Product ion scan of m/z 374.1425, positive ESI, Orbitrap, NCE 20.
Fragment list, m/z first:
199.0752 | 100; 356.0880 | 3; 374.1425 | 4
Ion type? [M+H]+. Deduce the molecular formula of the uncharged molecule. C20H23NO4S. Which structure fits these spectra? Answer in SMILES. CCOc1ccc2ccccc2c1C(=O)N1CCC(SCC(=O)OC)C1.
